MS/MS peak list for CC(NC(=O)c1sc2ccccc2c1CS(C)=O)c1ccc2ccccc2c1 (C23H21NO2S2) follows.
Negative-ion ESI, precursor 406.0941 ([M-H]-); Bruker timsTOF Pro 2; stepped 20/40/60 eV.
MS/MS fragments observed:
[406.0924, 14] [C23H20NO2S2-]
[360.1055, 3]
[344.1105, 94] [C22H18NOS-]
[343.1032, 55] [C22H17NOS-]
[196.0772, 8] [C13H10NO-]
[190.9989, 32] [C10H7S2-]
[188.0166, 2] [C10H6NOS-]
[161.0428, 8]
[147.0272, 100] [C9H7S-]
[146.0195, 32] [C9H6S-]
[133.0117, 4] [C8H5S-]
